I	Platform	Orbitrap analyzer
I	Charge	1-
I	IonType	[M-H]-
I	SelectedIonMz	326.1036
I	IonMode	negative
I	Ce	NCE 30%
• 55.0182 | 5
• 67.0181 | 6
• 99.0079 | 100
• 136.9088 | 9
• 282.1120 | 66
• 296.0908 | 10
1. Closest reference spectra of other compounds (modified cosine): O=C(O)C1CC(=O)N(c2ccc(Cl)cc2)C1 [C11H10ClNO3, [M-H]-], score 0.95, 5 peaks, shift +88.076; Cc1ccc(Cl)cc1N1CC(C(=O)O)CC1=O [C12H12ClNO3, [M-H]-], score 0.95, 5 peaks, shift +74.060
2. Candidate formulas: C18H17NO5 (+0.6 ppm), C9H19F2N7S2 (-0.8 ppm), C16H19F2NO2S (+1.3 ppm); 23 CHNOPSFCl formulas within 5 ppm
3. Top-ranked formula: C18H17NO5
4. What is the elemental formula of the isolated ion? C18H16NO5-
5. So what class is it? Diphenylethers
6. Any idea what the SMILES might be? COc1ccccc1Oc1ccc(N2CC(C(=O)O)CC2=O)cc1
